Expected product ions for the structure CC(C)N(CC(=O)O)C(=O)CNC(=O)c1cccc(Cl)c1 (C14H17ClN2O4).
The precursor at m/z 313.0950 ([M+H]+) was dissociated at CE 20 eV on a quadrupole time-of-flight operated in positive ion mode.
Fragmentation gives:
abundant (above 30% of base peak): [118.087 [C5H12NO2+], 138.996 [C7H4ClO+], 168.022 [C8H7ClNO+], 196.017 [C9H7ClNO2+]]
less abundant (5-30%): [76.040 [C2H6NO2+]]
